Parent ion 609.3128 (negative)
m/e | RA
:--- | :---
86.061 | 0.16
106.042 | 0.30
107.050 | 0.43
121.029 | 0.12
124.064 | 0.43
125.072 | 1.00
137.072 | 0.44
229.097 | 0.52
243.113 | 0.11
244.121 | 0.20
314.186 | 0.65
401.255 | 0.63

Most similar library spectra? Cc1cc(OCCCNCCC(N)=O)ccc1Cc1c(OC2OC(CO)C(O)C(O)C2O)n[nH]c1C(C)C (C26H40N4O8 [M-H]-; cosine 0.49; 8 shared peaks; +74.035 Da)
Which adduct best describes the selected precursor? [M+HCOO]-
Which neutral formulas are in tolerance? C24H43ClF6N6 (+0.7 ppm), C23H48Cl2F2N6O3 (+2.3 ppm), C28H44N4O8 (-2.3 ppm), C23H47F3N4O6S (-4.0 ppm); 143 CHNOPSFCl formulas within 5 ppm
What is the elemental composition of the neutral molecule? C28H44N4O8
Can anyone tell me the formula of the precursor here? C29H45N4O10-
Label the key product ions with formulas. 314.186 C18H24N3O2-; 243.113 C14H15N2O2-; 137.072 C7H9N2O-; 125.072 C6H9N2O-; 124.064 C6H8N2O-; 107.050 C7H7O-; 86.061 C4H8NO-
Which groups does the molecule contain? amide; alcohol; secondary amine; glycoside; benzene ring; pyrazole
Resolved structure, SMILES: Cc1cc(OCCCNCC(C)(C)C(N)=O)ccc1Cc1c(OC2OC(CO)C(O)C(O)C2O)n[nH]c1C(C)C
Exam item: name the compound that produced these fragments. Mizagliflozin
MS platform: Orbitrap ID-X
Energy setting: NCE 60
